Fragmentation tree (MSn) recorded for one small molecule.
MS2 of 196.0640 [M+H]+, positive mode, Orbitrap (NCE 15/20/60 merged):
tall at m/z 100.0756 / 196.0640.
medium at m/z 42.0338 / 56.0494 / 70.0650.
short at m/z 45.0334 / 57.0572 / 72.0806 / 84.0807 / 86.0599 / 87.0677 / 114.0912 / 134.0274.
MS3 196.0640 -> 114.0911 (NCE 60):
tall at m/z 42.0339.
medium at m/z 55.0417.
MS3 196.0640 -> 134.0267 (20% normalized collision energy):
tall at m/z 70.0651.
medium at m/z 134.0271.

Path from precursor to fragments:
C6H14NO4S+ -(H2O3S)-> C6H12NO+
C6H14NO4S+ -(C2H6O2)-> C4H8NO2S+
Formula	C6H13NO4S
Class	Organoheterocyclic compounds > Oxazinanes > Morpholines
Smiles	C1CN(CCS(=O)(=O)O)CCO1
Name	MES
